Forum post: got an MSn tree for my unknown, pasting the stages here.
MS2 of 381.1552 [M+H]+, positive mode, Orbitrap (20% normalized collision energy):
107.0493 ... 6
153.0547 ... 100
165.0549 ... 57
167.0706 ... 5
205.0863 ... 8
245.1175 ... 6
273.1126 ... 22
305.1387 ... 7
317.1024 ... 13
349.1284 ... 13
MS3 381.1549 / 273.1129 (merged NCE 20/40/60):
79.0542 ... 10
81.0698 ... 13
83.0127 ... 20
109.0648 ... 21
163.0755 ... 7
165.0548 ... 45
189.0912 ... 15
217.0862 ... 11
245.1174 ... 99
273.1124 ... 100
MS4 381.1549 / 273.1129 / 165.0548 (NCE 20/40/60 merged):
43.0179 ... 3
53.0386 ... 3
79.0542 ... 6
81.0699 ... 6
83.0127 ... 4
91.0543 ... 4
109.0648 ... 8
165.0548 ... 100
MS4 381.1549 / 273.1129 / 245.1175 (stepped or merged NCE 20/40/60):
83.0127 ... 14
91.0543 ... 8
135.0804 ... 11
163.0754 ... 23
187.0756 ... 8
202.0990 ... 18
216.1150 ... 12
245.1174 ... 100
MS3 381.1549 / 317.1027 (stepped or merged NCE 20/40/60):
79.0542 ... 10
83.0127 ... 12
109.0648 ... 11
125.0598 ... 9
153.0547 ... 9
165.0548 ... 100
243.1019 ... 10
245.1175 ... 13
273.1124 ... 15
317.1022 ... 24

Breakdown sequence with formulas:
C19H25O8+, minus C3H8O4 gives C16H17O4+, minus C7H8O gives C9H9O3+
C19H25O8+, minus C3H8O4 gives C16H17O4+, minus CO gives C15H17O3+
C19H25O8+, minus C2H8O2 gives C17H17O6+
Formula: C19H24O8
Class: Benzoic acids and derivatives
Smiles: COC(=O)c1c(C)cc(OC2=C(C)C(=O)C(O)C(C)(OC)C2O)c(C)c1O
